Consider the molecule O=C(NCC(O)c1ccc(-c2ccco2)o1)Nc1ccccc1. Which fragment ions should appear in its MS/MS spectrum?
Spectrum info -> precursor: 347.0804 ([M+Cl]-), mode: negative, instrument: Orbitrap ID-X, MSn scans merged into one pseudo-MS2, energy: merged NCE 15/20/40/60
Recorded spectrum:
41.9983 24
67.0189 5
79.0189 19
84.0090 8
92.0506 12
107.0373 8
135.0452 4
190.0508 33
218.0453 37
311.1039 17
347.0804 100
